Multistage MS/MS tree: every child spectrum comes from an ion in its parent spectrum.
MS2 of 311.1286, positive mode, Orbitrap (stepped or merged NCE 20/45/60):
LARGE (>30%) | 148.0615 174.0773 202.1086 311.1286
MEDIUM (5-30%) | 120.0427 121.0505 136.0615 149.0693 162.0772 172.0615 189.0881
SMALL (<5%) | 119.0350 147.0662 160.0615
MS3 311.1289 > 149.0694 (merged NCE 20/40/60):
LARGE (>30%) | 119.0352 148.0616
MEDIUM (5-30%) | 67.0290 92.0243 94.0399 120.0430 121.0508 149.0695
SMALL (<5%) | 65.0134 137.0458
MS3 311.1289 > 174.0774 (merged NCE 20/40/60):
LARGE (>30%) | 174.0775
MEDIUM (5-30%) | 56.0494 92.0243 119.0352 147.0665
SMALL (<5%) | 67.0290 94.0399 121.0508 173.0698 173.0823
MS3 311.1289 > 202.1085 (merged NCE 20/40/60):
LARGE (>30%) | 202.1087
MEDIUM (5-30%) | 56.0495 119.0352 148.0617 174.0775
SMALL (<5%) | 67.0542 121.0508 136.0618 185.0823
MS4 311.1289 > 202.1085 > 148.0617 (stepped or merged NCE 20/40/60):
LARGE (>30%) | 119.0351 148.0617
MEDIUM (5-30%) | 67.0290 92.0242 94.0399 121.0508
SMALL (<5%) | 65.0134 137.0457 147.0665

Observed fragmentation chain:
C12H19N6O2S+ -(C6H12NO2S)-> C6H7N5+
C12H19N6O2S+ -(C4H11NO2S)-> C8H8N5+
C12H19N6O2S+ -(C2H7NO2S)-> C10H12N5+ -(C4H6)-> C6H6N5+
- Precursor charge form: [M+H]+
- Formula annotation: C12H18N6O2S
- Enter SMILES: CCS(=O)(=O)NC1CCN(c2ncnc3nc[nH]c23)CC1
